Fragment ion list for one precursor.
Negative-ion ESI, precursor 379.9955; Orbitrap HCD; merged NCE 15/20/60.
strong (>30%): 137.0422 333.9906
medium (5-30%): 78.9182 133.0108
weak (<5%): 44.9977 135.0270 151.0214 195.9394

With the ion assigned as [M+HCOO]-, the free molecule has mass 379.9955 - 44.9982 = 334.9973.
The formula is C15H14BrNOS (-1.9 ppm, RDBE 9).
Fragment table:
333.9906 C15H13BrNOS-, loss of formic acid from the adduct (CH2O2)
195.9394 C7H3BrNO-, loss of C9H12O2S
137.0422 C8H9S-, loss of C8H6BrNO3
133.0108 C8H5S-, loss of C8H10BrNO3
78.9182 Br-, loss of C16H15NO3S; bromide
Structural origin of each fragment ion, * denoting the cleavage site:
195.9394 *C(=O)Nc1ccc(Br)cc1
137.0422 *c1cc2c(s1)CCCC2
So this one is N-(4-bromophenyl)-4,5,6,7-tetrahydro-1-benzothiophene-2-carboxamide, C15H14BrNOS, with SMILES O=C(Nc1ccc(Br)cc1)c1cc2c(s1)CCCC2.
